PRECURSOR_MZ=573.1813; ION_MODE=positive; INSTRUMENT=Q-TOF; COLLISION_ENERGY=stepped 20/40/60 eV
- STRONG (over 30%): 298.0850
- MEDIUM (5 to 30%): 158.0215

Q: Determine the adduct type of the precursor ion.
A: [2M+Na]+
Q: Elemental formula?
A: C15H14FNO3
Q: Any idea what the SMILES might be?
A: Cc1ccc(C(=O)OCCc2ccc(F)cc2)c(=O)[nH]1
Q: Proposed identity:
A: 2-(4-fluorophenyl)ethyl 6-methyl-2-oxo-1,2-dihydropyridine-3-carboxylate
